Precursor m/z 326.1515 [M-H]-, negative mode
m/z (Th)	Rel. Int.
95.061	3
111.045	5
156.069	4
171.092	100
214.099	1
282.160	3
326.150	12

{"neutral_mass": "327.1583", "candidate_formulas": "C9H23FN7O3P (+1.1 ppm), C18H21N3O3 (+1.5 ppm), C15H25ClF3NO (+3.4 ppm), C16H26NO4P (-3.6 ppm); 36 CHNOPSFCl formulas within 10 ppm", "formula": "C18H21N3O3", "fragments": "171.092 C11H11N2-; 156.069 C7H10NO3-; 111.045 C6H7O2-", "smiles": "Cc1cc(C)n(-c2ccc(C(=O)NC3CCC(C(=O)O)C3)cc2)n1", "instrument": "Bruker timsTOF Pro 2", "collision_energy": "40 eV", "ccs": "192.9"}
